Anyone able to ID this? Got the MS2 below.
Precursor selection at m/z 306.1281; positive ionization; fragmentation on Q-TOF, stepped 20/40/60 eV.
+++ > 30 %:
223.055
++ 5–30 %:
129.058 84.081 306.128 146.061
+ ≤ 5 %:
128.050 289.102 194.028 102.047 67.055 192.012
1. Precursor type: [M+H]+
2. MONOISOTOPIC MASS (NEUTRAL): 305.1198
3. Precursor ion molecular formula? C15H20N3O2S+
4. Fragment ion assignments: 223.055 C10H11N2O2S+; 129.058 C9H7N+; 128.050 C9H6N+; 84.081 C5H10N+
5. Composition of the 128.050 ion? C9H6N+
6. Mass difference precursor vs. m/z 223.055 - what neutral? C5H9N
7. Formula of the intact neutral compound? C15H19N3O2S
8. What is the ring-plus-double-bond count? 8
9. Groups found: primary amine; sulfonamide; benzene ring; pyridine
10. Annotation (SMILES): CN(C1(CN)CCC1)S(=O)(=O)c1cccc2cnccc12
